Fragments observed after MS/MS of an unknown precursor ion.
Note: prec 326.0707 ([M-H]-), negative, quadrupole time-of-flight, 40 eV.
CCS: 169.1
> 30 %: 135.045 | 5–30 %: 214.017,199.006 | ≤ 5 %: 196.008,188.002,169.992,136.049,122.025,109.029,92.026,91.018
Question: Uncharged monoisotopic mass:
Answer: 327.0777
Question: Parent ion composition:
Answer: C14H16NO6S-
Question: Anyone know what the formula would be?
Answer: C14H17NO6S
Question: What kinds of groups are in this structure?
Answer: carboxylic acid, sulfonamide, benzene ring
Question: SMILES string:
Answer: O=C(O)C(CC1CC1)NS(=O)(=O)c1cccc2c1OCCO2
Question: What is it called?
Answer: (2S)-3-cyclopropyl-2-(2,3-dihydro-1,4-benzodioxine-5-sulfonamido)propanoic acid
